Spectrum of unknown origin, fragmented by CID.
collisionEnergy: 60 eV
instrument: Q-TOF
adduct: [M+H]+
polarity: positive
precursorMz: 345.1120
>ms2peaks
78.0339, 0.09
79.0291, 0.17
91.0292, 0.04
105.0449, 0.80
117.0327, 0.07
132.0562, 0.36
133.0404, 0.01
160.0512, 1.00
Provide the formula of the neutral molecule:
C17H17ClN4O2
Write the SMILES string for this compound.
Cc1nn2cccnc2c1C(=O)NCC(C)Oc1ccc(Cl)cc1
